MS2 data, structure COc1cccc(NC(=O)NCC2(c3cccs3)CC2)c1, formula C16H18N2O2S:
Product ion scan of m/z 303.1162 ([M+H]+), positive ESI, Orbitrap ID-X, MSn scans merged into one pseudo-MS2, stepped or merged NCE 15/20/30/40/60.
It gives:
<pre>
177.066,41
154.068,100
137.042,28
125.029,20
99.026,19
97.010,63
70.065,19
56.049,19
</pre>
